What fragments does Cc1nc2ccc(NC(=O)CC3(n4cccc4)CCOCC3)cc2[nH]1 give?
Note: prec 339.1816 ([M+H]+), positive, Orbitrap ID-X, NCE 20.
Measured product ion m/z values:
m/z = 148.087; 150.091; 174.066; 190.097; 242.129; 254.129; 272.139; 339.181
abundance = 15; 6; 8; 4; 5; 11; 30; 100
assignment = C8H10N3+; C9H12NO+; C9H8N3O+; C10H12N3O+; C14H16N3O+; C15H16N3O+; C15H18N3O2+; C19H23N4O2+
